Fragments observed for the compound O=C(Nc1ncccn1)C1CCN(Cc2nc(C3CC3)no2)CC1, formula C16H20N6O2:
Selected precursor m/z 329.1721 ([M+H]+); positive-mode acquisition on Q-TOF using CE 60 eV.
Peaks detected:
Peak m/z | I | assignment
:-: | :-: | :-:
96.082 | 100 | C6H10N+
124.076 | 32 | C7H10NO+
108.057 | 24 | C5H6N3+
94.065 | 10 | C6H8N+
79.030 | 6 | C4H3N2+
176.082 | 6 | C9H10N3O+
81.058 | 6 | C5H7N+
112.077 | 6 | C6H10NO+
84.081 | 5 | C5H10N+
67.055 | 5 | C5H7+
122.036 | 5 | C5H4N3O+
148.050 | 5 | C7H6N3O+
95.073 | 4 | C6H9N+
80.050 | 4 | C5H6N+
77.039 | 3 | C6H5+
79.055 | 3 | C6H7+
68.050 | 3 | C4H6N+
148.087 | 3 | C8H10N3+
160.088 | 2 | C9H10N3+
122.072 | 2 | C6H8N3+
